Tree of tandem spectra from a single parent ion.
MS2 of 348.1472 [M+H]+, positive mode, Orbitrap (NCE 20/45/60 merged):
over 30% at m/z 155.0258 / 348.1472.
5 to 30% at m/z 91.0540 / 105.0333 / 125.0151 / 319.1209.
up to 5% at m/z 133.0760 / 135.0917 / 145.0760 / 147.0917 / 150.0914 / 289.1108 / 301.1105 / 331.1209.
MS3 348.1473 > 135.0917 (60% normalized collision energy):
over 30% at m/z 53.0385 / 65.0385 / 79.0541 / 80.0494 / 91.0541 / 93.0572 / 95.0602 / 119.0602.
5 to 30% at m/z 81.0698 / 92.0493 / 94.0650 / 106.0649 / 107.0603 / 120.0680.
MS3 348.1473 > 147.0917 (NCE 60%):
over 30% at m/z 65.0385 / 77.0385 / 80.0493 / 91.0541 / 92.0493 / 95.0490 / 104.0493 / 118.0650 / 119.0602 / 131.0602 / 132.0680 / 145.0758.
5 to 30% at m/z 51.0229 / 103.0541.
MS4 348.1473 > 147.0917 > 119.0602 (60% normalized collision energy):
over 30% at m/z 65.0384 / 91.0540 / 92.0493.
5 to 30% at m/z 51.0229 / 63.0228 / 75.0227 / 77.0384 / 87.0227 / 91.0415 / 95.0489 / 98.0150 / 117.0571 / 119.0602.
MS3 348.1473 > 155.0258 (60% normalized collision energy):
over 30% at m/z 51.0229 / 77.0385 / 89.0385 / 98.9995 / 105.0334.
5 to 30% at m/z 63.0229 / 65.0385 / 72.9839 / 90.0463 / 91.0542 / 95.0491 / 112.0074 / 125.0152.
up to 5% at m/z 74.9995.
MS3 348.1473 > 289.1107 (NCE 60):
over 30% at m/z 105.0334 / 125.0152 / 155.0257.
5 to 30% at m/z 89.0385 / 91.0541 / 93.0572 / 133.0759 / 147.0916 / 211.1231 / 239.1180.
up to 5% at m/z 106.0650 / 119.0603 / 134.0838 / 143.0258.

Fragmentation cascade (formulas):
C18H23ClN3O2+ -(C10H12ClNO2)-> C8H11N2+
C18H23ClN3O2+ -(C9H12ClNO2)-> C9H11N2+ -(C2H4)-> C7H7N2+
C18H23ClN3O2+ -(C10H15N3O)-> C8H8ClO+
C18H23ClN3O2+ -(C2H5NO)-> C16H18ClN2O+
{"formula": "C18H22ClN3O2", "smiles": "c1ccc(Cn2cnc3c2CCNC32CCOCC2)c(Cl)c1OC"}
